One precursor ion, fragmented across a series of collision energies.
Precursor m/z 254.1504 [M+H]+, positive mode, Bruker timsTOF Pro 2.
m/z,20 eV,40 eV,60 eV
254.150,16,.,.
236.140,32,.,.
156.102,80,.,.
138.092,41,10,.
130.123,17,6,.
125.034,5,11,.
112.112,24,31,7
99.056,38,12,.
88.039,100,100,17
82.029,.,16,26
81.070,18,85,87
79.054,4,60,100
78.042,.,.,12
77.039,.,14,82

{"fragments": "236.140 C12H18N3O2+; 156.102 C8H14NO2+; 138.092 C8H12NO+; 130.123 C7H16NO+; 125.034 C5H5N2O2+; 112.112 C7H14N+; 99.056 C4H7N2O+; 82.029 C4H4NO+", "formula": "C12H19N3O3", "smiles": "CN(CC1CCCC1O)C(=O)NCc1ccon1"}
